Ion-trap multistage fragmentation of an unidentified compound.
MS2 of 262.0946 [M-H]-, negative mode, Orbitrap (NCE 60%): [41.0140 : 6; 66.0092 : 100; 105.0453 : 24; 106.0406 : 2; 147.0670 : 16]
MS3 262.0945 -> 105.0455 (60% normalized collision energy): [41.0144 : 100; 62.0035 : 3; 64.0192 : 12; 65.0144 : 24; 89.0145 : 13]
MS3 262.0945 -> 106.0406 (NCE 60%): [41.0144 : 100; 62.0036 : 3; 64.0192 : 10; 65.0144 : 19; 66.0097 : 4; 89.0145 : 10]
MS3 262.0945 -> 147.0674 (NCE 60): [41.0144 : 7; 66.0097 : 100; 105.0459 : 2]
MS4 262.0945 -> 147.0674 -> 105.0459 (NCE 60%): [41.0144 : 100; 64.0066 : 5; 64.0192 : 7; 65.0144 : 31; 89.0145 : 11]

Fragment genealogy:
C11H12N5O3- -(C4H5NO3)-> C7H7N4- -(CH2N2)-> C6H5N2-
Q: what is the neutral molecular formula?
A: C11H13N5O3
Q: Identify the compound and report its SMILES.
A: Cc1cc(C)n2nc(C(=O)N(C)CC(=O)O)nc2n1
